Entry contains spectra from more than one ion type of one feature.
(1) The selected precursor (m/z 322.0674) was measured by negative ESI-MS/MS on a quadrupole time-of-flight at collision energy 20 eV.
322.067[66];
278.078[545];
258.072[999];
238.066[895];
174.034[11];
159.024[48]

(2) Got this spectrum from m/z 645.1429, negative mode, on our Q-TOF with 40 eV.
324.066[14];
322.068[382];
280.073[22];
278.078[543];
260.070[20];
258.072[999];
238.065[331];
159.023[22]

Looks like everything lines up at 323.0747 from 322.0674 as [M-H]-, 323.0751 from 645.1429 as [2M-H]- neutral.
Elemental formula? C11H15F2N3O4S
Note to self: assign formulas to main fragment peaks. from the [2M-H]- precursor, 278.078 C10H14F2N3O2S-; 258.072 C10H13FN3O2S-; 238.065 C10H12N3O2S-
What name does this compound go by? 1-[(1,3-dimethyl-1H-pyrazol-4-yl)sulfonyl]-4,4-difluoropiperidine-3-carboxylic acid
SMILES: Cc1nn(C)cc1S(=O)(=O)N1CCC(F)(F)C(C(=O)O)C1
